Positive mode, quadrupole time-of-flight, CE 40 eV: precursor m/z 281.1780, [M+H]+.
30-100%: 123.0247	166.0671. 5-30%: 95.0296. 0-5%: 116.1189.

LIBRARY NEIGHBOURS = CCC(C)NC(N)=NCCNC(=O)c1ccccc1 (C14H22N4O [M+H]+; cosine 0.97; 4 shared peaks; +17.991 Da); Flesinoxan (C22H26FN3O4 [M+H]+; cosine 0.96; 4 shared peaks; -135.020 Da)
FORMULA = C14H21FN4O
FRAGMENTS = 166.0671 C9H9FNO+, 123.0247 C7H4FO+, 95.0296 C6H4F+
SMILES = CC(C)CNC(N)=NCCNC(=O)c1ccc(F)cc1
